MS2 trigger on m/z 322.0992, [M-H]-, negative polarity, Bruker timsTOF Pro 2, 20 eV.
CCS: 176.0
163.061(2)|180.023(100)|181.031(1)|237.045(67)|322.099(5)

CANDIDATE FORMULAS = C13H17N5O3S (+3.9 ppm), C13H17F4N3S (-4.5 ppm), C12H21NO7S (+8.1 ppm); 54 CHNOPSFCl formulas within 10 ppm
FORMULA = C13H17N5O3S
FRAGMENTS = 237.045 C9H9N4O2S-, 180.023 C7H6N3OS-
RDBE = 8
SMILES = CC(C)NC(=O)NC(=O)CSc1nnc(-c2ccco2)n1C
